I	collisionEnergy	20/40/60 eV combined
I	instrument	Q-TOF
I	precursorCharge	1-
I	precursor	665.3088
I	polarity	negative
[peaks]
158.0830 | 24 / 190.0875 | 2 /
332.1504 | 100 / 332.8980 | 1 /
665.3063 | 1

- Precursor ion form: [2M-H]-
- Neutral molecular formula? C18H23NO5
- For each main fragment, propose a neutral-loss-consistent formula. 332.1504 C18H22NO5-; 158.0830 C7H12NO3-
- Can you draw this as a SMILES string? c1(C)cc2c(cc1C)C(C(=O)NCC1(C(=O)O)CCOCC1)CO2
